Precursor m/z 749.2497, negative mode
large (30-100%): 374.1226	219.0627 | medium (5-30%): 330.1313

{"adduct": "[2M-H]-", "neutral_mass": "375.1282", "formula": "C20H19F2NO4", "precursor_ion": "C40H37F4N2O8-", "fragments": "330.1313 C19H18F2NO2-, 219.0627 C13H9F2O-", "smiles": "COc1ccc(-c2ccc(C(=O)N3CCCC(C(=O)O)C3)c(F)c2)c(F)c1", "instrument": "Bruker timsTOF Pro 2", "collision_energy": "20/40/60 eV combined", "ccs": "262.8"}
